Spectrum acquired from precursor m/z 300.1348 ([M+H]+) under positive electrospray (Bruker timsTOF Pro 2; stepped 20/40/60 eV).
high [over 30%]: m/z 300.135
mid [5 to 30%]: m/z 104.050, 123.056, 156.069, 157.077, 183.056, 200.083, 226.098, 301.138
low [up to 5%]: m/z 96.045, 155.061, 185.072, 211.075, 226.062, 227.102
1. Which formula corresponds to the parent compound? C16H17N3O3
2. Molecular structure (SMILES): CC(NC(=O)c1cnc(-c2ccccc2)nc1)C(C)C(=O)O
